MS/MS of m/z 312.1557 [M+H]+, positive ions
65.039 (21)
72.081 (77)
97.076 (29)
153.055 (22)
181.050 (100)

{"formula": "C14H21N3O5", "fragments": "181.050 C9H9O4+, 153.055 C8H9O3+, 97.076 C5H9N2+", "np_class": "Shikimates and Phenylpropanoids > Phenolic acids (C6-C1)", "smiles": "COc1cc(C(=O)OCCCCN=C(N)N)cc(OC)c1O", "name": "Leonurine", "instrument": "Orbitrap ID-X", "collision_energy": "NCE 60"}
